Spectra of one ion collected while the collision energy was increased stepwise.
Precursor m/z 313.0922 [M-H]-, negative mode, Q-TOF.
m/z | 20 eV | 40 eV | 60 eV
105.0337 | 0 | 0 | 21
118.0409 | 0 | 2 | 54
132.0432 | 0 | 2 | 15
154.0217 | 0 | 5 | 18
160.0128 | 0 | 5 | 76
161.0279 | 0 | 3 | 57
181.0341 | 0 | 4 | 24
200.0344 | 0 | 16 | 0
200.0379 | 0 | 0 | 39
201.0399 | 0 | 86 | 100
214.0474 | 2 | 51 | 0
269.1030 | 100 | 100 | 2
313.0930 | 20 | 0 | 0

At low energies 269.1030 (C12H12F3N4-) dominates the spectrum; 201.0399 (C7H4F3N4-) does so at high energies.
Formula	C13H13F3N4O2
Smiles	O=C(O)C1CCCN(c2nccn3nc(C(F)(F)F)cc23)C1
